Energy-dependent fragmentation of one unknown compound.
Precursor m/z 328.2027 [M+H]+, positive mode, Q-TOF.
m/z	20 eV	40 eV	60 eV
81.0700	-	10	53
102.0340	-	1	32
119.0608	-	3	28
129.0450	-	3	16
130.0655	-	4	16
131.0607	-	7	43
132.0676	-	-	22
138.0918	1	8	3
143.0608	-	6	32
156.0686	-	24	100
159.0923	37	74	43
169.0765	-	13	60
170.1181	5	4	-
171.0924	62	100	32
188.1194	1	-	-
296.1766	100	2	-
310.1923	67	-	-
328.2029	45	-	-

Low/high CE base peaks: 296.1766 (C18H22N3O+) / 156.0686 (C10H8N2+).
Exercise: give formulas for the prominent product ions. 310.1923 C19H24N3O+; 296.1766 C18H22N3O+; 171.0924 C11H11N2+; 169.0765 C11H9N2+; 159.0923 C10H11N2+; 156.0686 C10H8N2+; 143.0608 C9H7N2+; 132.0676 C8H8N2+. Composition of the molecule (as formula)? C19H25N3O2. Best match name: methyl 4-{[(1-cyclopropyl-1H-1,3-benzodiazol-2-yl)methyl]amino}cyclohexane-1-carboxylate. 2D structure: COC(=O)C1CCC(NCc2nc3ccccc3n2C2CC2)CC1.
